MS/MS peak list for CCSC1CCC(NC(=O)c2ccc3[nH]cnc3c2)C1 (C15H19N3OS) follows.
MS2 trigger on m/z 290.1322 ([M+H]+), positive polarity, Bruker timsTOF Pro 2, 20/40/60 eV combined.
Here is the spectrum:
strong: m/z 145.040
medium: m/z 90.034,117.045,118.052,119.060,162.067,290.133
